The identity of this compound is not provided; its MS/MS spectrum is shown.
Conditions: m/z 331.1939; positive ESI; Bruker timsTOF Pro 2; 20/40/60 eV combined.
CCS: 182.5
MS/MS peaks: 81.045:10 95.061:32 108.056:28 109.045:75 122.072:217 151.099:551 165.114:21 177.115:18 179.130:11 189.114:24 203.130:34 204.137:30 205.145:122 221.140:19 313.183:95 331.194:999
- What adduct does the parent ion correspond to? [M+H]+
- Assign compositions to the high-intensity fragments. 313.183 C18H22FN4+, 109.045 C7H6F+
- Assignment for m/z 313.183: C18H22FN4+
- Annotated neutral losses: H2O (water) to 313.183
- Which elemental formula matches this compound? C18H23FN4O
- In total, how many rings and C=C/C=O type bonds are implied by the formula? 9
- SMILES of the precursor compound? c1(F)cccc(CC2(O)CCN(c3ccnc(N(C)C)n3)CC2)c1
